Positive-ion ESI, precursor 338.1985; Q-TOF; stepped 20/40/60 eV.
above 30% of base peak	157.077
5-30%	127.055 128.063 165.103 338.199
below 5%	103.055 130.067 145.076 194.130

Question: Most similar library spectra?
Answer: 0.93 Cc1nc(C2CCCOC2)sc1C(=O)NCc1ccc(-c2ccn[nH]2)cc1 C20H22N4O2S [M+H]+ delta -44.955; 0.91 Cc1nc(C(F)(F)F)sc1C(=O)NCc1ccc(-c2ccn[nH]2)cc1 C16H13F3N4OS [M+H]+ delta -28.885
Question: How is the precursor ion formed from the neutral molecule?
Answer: [M+H]+
Question: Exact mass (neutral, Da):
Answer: 337.1903
Question: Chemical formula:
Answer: C19H23N5O
Question: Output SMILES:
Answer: CCn1cc(C(=O)NCc2ccc(-c3ccn[nH]3)cc2)c(C(C)C)n1
